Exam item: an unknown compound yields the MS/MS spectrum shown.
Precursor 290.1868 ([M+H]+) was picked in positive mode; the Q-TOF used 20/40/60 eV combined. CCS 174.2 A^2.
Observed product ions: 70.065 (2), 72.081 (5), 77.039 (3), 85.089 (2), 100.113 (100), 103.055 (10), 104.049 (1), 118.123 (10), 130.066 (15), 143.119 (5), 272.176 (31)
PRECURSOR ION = C16H24N3O2+
FRAGMENTS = 272.176 C16H22N3O+, 143.119 C7H15N2O+, 130.066 C9H8N+, 118.123 C6H16NO+, 103.055 C8H7+, 100.113 C6H14N+, 77.039 C6H5+, 72.081 C4H10N+
FORMULA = C16H23N3O2
SMILES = CCN(CC(C)(C)O)C(=O)NC(C)c1cccc(C#N)c1
